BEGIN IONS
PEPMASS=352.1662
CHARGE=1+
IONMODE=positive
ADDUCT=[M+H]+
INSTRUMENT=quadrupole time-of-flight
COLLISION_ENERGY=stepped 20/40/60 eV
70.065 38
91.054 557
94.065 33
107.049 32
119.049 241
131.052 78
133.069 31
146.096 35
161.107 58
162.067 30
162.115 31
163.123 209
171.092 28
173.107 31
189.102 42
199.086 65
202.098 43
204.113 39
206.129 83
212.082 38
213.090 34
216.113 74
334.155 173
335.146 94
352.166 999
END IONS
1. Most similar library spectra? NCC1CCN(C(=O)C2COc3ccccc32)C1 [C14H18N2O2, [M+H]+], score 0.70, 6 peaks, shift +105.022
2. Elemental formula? C20H21N3O3
3. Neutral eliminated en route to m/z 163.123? C10H7NO3
4. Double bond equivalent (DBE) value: 12
5. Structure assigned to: N-[5-carbamoyl-2-(pyrrolidin-1-yl)phenyl]-2,3-dihydro-1-benzofuran-2-carboxamide
6. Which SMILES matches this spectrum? C1(C(=O)Nc2cc(C(N)=O)ccc2N2CCCC2)Cc2ccccc2O1
